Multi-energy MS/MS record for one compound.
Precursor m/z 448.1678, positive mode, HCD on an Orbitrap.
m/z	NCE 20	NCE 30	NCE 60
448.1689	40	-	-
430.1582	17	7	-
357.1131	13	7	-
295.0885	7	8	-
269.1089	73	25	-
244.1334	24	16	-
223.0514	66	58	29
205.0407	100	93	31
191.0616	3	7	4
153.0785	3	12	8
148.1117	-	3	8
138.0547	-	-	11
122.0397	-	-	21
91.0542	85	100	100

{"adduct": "[M+H]+", "formula": "C25H22FN3O4", "smiles": "O(C)c1ccc(OC)cc1NC(=O)c1nn(-c2ccc(F)cc2)cc1OCc1ccccc1"}
